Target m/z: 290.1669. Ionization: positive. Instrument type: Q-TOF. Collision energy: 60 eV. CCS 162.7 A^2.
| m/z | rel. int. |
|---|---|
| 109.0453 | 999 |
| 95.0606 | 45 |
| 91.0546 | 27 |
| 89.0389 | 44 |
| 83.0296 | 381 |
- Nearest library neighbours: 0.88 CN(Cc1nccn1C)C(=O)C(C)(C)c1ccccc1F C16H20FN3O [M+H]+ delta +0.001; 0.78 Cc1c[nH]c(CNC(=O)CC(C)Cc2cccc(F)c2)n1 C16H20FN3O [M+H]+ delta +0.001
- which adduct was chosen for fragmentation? [M+H]+
- MONOISOTOPIC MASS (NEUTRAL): 289.1590
- Molecular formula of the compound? C16H20FN3O
- what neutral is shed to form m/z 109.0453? C9H15N3O
- Any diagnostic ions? 109.0453 = fluorobenzyl, 91.0546 = benzyl/tropylium
- Structural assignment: COc1ccc(F)cc1CN1CCCC1c1cnn(C)c1
